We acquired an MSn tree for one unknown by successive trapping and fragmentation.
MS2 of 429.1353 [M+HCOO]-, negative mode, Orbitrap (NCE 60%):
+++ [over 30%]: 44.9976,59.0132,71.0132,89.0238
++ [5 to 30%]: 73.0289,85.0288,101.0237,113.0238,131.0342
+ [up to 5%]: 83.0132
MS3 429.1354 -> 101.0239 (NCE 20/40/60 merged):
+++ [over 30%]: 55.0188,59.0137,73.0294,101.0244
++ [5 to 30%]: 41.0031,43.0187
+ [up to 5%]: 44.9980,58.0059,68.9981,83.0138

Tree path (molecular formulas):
C14H25N2O13- -(C10H20N2O10)-> C4H5O3-
{"formula": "C13H24N2O11", "np_class": "Alkaloids / Pseudoalkaloids / Azo and Azoxy alkaloids", "smiles": "C[N+]([O-])=NCOC1OC(COC2OCC(O)C(O)C2O)C(O)C(O)C1O", "name": "Macrozamin", "reported_from": "Cycas revoluta, Cycas media"}
